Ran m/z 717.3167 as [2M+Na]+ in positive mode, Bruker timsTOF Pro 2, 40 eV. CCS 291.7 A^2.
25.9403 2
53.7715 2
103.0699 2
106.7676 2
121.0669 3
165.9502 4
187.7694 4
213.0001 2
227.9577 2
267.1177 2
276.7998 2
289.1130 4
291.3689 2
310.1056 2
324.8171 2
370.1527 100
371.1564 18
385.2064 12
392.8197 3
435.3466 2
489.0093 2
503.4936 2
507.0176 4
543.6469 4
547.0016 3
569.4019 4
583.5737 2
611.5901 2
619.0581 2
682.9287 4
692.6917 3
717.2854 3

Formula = C21H21N3O2
Fragments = 370.1527 C21H21N3NaO2+
Rdbe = 13
Groups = lactam, benzene ring
Smiles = C1(c2nc(-c3ccc(C)cc3)no2)CC(=O)N(Cc2ccc(C)cc2)C1
Name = 4-[3-(4-methylphenyl)-1,2,4-oxadiazol-5-yl]-1-[(4-methylphenyl)methyl]pyrrolidin-2-one
